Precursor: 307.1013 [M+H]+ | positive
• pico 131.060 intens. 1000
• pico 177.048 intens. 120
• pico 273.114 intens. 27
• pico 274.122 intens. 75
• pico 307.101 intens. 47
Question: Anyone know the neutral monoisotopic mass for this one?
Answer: 306.0939
Question: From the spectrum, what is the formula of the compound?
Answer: C17H14N4S
Question: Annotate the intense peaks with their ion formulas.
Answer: 177.048 C9H9N2S+; 131.060 C8H7N2+
Question: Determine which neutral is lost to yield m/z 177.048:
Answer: C8H6N2
Question: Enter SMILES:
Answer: Cc1nc(SCc2nc3ccccc3[nH]2)c2ccccc2n1
Question: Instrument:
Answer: Orbitrap ID-X
Question: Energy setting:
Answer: 30% (normalized)
